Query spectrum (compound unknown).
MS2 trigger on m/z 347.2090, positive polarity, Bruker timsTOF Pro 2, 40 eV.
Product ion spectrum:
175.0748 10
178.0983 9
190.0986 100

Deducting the [M+H]+ adduct from the precursor gives 347.2090 - 1.0073 = 346.2017 Da.
Candidates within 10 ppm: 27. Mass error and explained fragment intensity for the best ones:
C18H26N4O3 +3.6 ppm, 100%
C18H26F4N2 -4.3 ppm, 100%
C12H27N8O2P +6.5 ppm, 100%
C15H28ClFN6 -8.9 ppm, 100%
Spectrum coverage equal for C18H26N4O3 and C18H26F4N2. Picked C18H26N4O3, +3.6 ppm, RDBE 8.
Main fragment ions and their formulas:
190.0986 C10H12N3O+, loss of C8H15NO2
178.0983 C9H12N3O+, loss of C9H15NO2
Portions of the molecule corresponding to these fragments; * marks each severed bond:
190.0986 *Cc1c(C)nc2c(c1C)c(=O)[nH]n2C
178.0983 *c1c(C)nc2c(c1C)c(=O)[nH]n2C
These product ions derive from CCC1CC(C(=O)NCc2c(C)nc3c(c2C)c(=O)[nH]n3C)CCO1, molecular formula C18H26N4O3.
